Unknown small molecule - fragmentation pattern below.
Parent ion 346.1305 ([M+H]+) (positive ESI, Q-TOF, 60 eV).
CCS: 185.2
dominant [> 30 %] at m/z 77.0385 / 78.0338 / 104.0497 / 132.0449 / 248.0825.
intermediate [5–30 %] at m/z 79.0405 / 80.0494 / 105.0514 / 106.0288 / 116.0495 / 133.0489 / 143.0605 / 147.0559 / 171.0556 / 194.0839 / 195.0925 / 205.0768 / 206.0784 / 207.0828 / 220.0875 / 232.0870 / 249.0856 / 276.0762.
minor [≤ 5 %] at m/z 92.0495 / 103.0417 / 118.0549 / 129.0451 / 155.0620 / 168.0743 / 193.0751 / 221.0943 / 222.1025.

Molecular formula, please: C19H15N5O2. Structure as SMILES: n1(Cc2cccc(NC(=O)c3cc(-c4cccnc4)on3)c2)cccn1.
